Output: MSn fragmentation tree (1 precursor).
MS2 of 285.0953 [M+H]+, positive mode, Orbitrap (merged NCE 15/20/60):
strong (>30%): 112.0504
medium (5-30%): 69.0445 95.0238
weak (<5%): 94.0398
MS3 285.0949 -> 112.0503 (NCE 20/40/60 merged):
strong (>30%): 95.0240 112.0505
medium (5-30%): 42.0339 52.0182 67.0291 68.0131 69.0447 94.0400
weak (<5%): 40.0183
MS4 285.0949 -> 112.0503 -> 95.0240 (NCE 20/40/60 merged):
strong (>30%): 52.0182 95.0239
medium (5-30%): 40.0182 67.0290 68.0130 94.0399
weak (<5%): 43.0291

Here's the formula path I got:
C9H13N6O5+ -(C5H7N3O4)-> C4H6N3O+ -(H3N)-> C4H3N2O+
Question: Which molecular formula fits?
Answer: C9H12N6O5
Question: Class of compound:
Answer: Organic oxygen compounds > Organooxygen compounds > Carbohydrates and carbohydrate conjugates
Question: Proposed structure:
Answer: OC1C(O)C(n2ccc(N)nc2=O)OC1(CO)N=[N+]=[N-]
Question: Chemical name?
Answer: 4'-Azidocytidine
